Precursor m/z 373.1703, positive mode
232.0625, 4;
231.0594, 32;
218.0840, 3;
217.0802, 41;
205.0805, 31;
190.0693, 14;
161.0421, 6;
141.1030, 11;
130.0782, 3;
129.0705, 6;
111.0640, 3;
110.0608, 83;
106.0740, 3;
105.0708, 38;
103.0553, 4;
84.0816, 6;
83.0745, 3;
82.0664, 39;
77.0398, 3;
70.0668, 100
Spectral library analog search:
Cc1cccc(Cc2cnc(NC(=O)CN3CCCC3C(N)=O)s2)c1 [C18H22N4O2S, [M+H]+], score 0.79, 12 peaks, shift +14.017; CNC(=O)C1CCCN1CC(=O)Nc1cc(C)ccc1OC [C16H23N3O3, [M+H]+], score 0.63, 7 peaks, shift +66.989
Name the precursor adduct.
[M+H]+
Give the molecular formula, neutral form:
C19H24N4O2S
Contained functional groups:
amide; tertiary amine; benzene ring; pyrrolidine; thiazole
Enter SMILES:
CNC(=O)C1CCCN1CC(=O)Nc1ncc(Cc2cccc(C)c2)s1
Instrument:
Bruker timsTOF Pro 2
Which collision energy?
60 eV
Collision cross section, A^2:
194.9
